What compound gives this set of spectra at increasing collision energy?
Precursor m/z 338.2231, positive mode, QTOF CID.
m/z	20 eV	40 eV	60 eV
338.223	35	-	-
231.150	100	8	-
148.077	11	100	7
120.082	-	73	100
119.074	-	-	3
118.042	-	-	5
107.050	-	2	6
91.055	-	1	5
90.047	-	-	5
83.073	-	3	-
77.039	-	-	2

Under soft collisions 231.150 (C14H19N2O+) leads; under hard collisions 120.082 (C8H10N+) leads.
ADDUCT: [M+H]+
FRAGMENTS: 231.150 C14H19N2O+; 148.077 C9H10NO+; 120.082 C8H10N+
FORMULA: C21H27N3O
SMILES: CNC(=O)c1ccc(CN2CCC(Nc3cccc(C)c3)CC2)cc1
